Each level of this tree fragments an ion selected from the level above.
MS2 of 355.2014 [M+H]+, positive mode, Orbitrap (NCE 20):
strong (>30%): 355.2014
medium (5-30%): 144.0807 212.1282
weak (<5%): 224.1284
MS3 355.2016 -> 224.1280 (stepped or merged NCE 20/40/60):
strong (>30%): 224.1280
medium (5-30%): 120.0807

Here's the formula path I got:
C21H27N2O3+ -(C9H9N)-> C12H18NO3+
1. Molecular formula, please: C21H26N2O3
2. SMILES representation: COC(=O)C1C(O)CCC2CN3CCc4c([nH]c5ccccc45)C3CC21
